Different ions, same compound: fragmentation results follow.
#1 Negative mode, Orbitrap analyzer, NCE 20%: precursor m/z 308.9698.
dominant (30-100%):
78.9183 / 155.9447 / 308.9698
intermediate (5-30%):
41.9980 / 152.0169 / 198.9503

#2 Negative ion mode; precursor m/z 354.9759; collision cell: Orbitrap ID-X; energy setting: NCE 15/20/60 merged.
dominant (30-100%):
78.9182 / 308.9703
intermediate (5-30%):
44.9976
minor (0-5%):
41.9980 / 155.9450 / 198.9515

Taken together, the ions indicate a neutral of 309.9771 from 308.9698 as [M-H]-; 309.9777 from 354.9759 as [M+HCOO]-.
Assigned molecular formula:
C12H11BrN2OS
What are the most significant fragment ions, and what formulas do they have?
from the [M+HCOO]- precursor, 308.9703 C12H10BrN2OS-; 155.9450 C5H3BrN-; 78.9182 Br-
Report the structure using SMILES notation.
O=C(NCCc1cccs1)c1cncc(Br)c1
